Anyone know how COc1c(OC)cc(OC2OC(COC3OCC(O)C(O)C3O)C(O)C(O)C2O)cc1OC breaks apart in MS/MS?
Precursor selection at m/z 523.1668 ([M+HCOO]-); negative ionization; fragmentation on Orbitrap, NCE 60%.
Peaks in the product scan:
strong (>30%): 168.0425 153.0190 89.0241 71.0135 59.0135
medium (5-30%): 125.0241 115.0398 101.0241 99.0085 97.0292 85.0292 83.0135 73.0292 69.0342
weak (<5%): 113.0242 99.0448 81.0343 75.0084 55.0186 44.9978
